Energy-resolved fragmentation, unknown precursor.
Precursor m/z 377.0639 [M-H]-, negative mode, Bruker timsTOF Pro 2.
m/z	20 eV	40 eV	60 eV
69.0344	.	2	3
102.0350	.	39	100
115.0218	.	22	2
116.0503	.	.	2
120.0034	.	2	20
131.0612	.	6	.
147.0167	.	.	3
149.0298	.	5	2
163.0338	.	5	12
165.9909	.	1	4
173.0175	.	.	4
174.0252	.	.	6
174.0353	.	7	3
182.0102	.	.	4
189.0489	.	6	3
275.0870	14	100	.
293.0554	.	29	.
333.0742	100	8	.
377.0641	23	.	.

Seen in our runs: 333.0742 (C16H17N2O2S2-) tops the low-energy scan, 102.0350 (C7H4N-) tops the high-energy scan.
1. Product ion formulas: 333.0742 C16H17N2O2S2-, 275.0870 C14H15N2O2S-, 115.0218 C5H7OS-, 102.0350 C7H4N-
2. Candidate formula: C17H18N2O4S2
3. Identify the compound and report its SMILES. O=C(O)c1csc(-c2cccc(CNC(=O)C3(O)CCSCC3)c2)n1
